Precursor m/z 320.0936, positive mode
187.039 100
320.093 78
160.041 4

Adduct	[M+H]+
Candidate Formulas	C16H14FNO5 (+2.3 ppm), C9H22NO7PS (+2.7 ppm), C11H14F5NO4 (+6.3 ppm), C17H13N5S (-8.9 ppm); 62 CHNOPSFCl formulas within 10 ppm
Formula	C16H14FNO5
Fragments	187.039 C11H7O3+, 160.041 C6H7FNO3+
Smiles	O=C(c1ccc(Oc2ccccc2)o1)N1CCC(F)(C(=O)O)C1
Instrument	Bruker timsTOF Pro 2
Collision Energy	20 eV
Ccs	174.3
